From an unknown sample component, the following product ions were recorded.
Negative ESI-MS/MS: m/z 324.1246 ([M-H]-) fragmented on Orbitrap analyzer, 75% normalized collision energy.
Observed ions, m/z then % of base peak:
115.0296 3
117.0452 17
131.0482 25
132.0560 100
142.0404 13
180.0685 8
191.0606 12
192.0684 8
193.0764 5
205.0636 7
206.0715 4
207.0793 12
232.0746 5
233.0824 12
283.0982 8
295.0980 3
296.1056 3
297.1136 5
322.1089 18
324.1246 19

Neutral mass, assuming [M-H]-: 324.1246 + 1.0073 = 325.1319 Da.
Formula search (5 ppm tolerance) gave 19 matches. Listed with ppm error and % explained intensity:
C12H16F5N5 -2.2 ppm, 91%
C20H15N5 -2.7 ppm, 100%
C13H20N5O3P +4.6 ppm, 75%
C20H15N5 was retained as the molecular formula: -2.7 ppm, RDBE 16, best fragment agreement.
Fragment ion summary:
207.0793 C13H9N3-, loss of C7H5N2
193.0764 C13H9N2-, loss of C7H5N3
192.0684 C13H8N2-, loss of C7H6N3
191.0606 C13H7N2-, loss of C7H7N3
132.0560 C7H6N3-, loss of C13H8N2
131.0482 C7H5N3-, loss of C13H9N2
117.0452 C7H5N2-, loss of C13H9N3
Substructures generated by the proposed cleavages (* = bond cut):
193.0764 *c1cccc(-c2nc3ccccc3[nH]2)c1
192.0684 *c1cccc(-c2nc3ccccc3[nH]2)c1
191.0606 *c1cccc(-c2nc3ccccc3[nH]2)c1
132.0560 *Nc1nc2ccccc2[nH]1
The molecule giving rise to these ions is c1cc(Nc2nc3ccccc3[nH]2)cc(-c2nc3ccccc3[nH]2)c1 (C20H15N5).
